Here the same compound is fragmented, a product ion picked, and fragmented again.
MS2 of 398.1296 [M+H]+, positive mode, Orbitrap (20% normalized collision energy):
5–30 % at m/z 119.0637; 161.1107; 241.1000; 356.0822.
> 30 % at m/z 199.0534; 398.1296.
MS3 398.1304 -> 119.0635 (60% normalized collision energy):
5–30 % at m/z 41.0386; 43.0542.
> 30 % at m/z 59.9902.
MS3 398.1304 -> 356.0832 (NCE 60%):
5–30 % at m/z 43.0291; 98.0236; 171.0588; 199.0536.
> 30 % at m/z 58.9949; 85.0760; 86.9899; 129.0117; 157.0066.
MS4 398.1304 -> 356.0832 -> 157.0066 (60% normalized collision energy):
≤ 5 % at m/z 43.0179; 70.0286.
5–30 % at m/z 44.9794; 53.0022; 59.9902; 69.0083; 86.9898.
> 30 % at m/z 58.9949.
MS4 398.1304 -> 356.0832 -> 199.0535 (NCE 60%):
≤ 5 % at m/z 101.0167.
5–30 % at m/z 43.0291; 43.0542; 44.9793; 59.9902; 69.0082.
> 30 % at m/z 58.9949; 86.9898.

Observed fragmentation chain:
C18H25ClN3O3S+ -(C3H6)-> C15H19ClN3O3S+ -(C7H8ClNO)-> C8H11N2O2S+
1. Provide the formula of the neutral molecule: C18H24ClN3O3S
2. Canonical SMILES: COc1ccc(Cl)cc1NC(=O)CC1SC(=NC(C)C)N(C(C)C)C1=O
